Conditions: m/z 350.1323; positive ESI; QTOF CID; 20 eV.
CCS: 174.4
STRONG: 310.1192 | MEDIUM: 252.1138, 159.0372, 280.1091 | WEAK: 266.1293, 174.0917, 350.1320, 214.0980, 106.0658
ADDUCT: [M+H]+
FORMULA: C17H17F2N3O3
SMILES: n1(C)ncc(C(=O)OCC2CC(=O)N(c3ccccc3)C2)c1C(F)F
